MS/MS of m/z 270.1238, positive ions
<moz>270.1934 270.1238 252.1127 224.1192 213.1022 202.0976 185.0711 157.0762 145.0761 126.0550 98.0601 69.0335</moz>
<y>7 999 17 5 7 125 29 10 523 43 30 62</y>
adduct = [M+H]+
formula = C15H15N3O2
precursor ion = C15H16N3O2+
fragments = 202.0976 C11H12N3O+; 145.0761 C9H9N2+; 69.0335 C4H5O+
rdbe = 10
smiles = O=C(CNC(=O)C1CC1)Nc1cccc2ncccc12
instrument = Orbitrap ID-X
collision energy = NCE 20%
